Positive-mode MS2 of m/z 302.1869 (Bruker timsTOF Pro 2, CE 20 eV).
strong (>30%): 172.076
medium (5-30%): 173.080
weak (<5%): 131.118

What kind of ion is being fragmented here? [M+H]+
Parent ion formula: C17H24N3O2+
Which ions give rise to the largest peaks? 172.076 C11H10NO+
Note: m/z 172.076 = C11H10NO+
Molecular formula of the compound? C17H23N3O2
Moieties: alcohol; primary amine; tertiary amine; benzene ring; piperidine
Elucidated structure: Cc1nc(-c2ccccc2)oc1CN1CCC(O)(CN)CC1
